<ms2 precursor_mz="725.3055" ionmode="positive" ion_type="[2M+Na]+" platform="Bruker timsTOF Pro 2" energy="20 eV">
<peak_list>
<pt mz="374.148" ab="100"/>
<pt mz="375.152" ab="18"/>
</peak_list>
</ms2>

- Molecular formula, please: C20H21N3O3
- Main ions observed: 374.148 C20H21N3NaO3+
